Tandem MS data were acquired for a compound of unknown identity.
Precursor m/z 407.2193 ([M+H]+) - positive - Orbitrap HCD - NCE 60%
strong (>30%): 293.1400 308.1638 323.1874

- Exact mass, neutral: 406.2117
- PRECURSOR_FORMULA: C22H27N6O2+
- What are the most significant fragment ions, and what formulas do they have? 323.1874 C19H23N4O+, 293.1400 C17H17N4O+
- The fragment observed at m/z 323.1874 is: C19H23N4O+
- What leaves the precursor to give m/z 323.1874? C3H4N2O
- MolecularFormula: C22H26N6O2
- DBE: 13
- Compound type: Organoheterocyclic compounds > Azoles
- Functional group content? methoxy, benzene ring, pyrazole, pyrimidine
- Best-matching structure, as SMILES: Cc1nn2c(NC(CC)c3nc(C)no3)cc(C)nc2c1-c1ccc(OC)cc1C
- So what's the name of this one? Verucerfont
